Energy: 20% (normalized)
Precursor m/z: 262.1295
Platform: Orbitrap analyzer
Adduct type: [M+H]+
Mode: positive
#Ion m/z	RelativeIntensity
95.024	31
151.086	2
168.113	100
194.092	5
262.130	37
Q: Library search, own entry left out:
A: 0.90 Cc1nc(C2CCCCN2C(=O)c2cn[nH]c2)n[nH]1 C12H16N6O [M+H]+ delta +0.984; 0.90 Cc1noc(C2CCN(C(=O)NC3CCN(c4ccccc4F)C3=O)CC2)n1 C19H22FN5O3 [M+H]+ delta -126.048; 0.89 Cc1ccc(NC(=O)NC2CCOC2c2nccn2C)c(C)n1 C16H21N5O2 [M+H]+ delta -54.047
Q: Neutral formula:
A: C12H15N5O2
Q: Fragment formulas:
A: 194.092 C9H12N3O2+, 168.113 C8H14N3O+, 95.024 C4H3N2O+
Q: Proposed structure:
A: Cc1noc(C2CCCN(C(=O)c3cn[nH]c3)C2)n1
